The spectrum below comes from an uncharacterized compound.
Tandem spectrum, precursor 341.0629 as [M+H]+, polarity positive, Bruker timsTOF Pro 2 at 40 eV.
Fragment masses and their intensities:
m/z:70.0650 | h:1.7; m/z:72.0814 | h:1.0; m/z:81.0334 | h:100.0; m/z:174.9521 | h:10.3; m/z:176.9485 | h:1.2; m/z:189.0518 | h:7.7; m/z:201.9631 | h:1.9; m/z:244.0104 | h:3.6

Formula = C14H16N2O4S2
Smiles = O=C(NCc1ccco1)c1sccc1S(=O)(=O)N1CCCC1
